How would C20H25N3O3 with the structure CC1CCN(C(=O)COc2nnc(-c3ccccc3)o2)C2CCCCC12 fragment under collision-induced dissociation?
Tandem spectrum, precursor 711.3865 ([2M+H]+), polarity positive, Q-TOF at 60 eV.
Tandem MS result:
81.070 82 C6H9+
95.086 52 C7H11+
137.134 36 C10H17+
175.051 43 C9H7N2O2+
220.073 100 C10H10N3O3+
232.076 16
